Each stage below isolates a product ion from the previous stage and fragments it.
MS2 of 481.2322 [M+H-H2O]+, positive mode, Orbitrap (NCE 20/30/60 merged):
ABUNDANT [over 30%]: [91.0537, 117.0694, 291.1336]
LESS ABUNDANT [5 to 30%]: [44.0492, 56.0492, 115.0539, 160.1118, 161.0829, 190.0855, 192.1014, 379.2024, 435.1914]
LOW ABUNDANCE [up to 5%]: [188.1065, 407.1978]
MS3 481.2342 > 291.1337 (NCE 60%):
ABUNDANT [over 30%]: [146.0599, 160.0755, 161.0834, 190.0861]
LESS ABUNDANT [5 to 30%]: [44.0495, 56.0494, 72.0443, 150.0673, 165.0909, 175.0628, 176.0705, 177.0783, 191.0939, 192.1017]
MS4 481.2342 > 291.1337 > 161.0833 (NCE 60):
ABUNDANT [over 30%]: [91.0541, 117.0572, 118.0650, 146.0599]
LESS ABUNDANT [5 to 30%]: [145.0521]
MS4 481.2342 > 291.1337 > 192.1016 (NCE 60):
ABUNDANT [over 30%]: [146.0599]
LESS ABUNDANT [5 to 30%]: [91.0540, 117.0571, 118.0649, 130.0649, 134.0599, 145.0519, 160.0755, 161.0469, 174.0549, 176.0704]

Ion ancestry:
C27H33N2O6+ -(C12H14O2)-> C15H19N2O4+ -(C5H8NO3)-> C10H11NO+
C27H33N2O6+ -(C12H14O2)-> C15H19N2O4+ -(C4H5NO2)-> C11H14NO2+
Determine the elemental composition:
C27H34N2O7
Elucidated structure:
O(CC)C(=O)C(CCc1ccccc1)NC(C)C(=O)N1Cc2cc(OC)c(OC)cc2CC1C(=O)O
Name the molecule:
Moexipril
